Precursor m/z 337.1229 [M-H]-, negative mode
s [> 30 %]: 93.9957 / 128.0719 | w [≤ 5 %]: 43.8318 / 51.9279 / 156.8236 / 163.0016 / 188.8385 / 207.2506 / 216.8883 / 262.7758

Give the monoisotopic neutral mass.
338.1300
Possible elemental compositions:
C16H22N2O4S (+0.4 ppm), C15H25Cl2FN2O (-7.8 ppm), C13H23ClF4O3 (+8.8 ppm); 66 CHNOPSFCl formulas within 10 ppm
Deduce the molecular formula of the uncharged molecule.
C16H22N2O4S
Please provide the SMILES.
CNS(=O)(=O)c1cccc2c1CCN(C(=O)C1OCCC1C)C2
Which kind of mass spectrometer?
Bruker timsTOF Pro 2
Collision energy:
60 eV
Collision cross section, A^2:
196.4
